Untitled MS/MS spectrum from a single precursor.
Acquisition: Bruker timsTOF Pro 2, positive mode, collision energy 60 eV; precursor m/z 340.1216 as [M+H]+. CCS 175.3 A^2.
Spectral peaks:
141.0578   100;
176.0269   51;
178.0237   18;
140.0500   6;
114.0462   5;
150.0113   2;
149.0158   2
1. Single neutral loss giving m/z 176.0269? C9H12N2O
2. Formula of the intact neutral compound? C19H18ClN3O
3. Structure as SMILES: C(Cc1cccc(C(N)=O)c1)NCc1ccc(Cl)c2cccnc12
4. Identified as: 3-(2-{[(5-chloroquinolin-8-yl)methyl]amino}ethyl)benzamide
